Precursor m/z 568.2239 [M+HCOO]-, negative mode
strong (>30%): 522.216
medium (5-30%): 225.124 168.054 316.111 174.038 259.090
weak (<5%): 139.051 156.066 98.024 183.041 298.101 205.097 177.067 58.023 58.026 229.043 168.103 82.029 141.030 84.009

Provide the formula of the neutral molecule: C27H33N5O4S. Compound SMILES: C(NC(=O)C1CC(O)CN1C(=O)C(NC(=O)C1(C#N)CC1)C(C)(C)C)c1ccc(-c2scnc2C)cc1. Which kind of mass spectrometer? Orbitrap ID-X. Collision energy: merged NCE 15/20/60.
